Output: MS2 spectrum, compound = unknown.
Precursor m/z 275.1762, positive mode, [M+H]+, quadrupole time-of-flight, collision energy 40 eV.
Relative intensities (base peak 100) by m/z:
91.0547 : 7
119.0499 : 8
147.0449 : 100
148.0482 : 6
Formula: C16H22N2O2
Smiles: CC(N)C1CCCN(C(=O)c2ccc3c(c2)CCO3)C1
